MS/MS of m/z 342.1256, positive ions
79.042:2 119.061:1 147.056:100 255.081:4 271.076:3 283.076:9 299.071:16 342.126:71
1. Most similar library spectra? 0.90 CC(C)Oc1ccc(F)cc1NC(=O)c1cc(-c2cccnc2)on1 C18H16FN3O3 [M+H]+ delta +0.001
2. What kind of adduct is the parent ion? [M+H]+
3. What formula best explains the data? C18H16FN3O3
4. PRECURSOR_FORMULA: C18H17FN3O3+
5. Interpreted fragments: 299.071 C15H10FN3O3+
6. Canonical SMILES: CCCOc1cc(F)ccc1NC(=O)c1cc(-c2ccncc2)on1
7. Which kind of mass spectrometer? Bruker timsTOF Pro 2
8. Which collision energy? 20 eV
9. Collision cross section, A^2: 195.5
